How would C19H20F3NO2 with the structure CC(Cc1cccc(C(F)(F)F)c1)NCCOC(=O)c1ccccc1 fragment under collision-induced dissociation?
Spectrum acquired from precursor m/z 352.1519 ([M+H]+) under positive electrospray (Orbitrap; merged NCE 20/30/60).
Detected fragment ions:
# m/z,Abund,assignment
44.0496,21,C2H6N+
77.0388,2,C6H5+
95.0492,12,C6H7O+
105.0335,78,C7H5O+
149.0598,73,C9H9O2+
159.0418,100,C8H6F3+
187.0732,11,C10H10F3+
230.1156,96,C12H15F3N+
352.1524,20,C19H21F3NO2+
